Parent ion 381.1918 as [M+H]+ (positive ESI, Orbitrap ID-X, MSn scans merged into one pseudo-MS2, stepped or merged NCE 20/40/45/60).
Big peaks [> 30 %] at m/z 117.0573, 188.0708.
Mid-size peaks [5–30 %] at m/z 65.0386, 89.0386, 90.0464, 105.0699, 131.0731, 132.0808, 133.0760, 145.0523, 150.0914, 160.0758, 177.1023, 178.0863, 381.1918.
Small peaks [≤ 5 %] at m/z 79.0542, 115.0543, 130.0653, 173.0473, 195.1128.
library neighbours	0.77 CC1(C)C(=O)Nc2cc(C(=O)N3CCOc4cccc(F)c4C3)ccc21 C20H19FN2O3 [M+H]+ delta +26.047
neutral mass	380.1848
formula	C21H24N4O3
smiles	CC1(C)C(=O)Nc2cc(C(=O)NCc3cccc(N4CCOCC4)n3)ccc21
name	3,3-dimethyl-N-{[6-(morpholin-4-yl)pyridin-2-yl]methyl}-2-oxo-2,3-dihydro-1H-indole-6-carboxamide
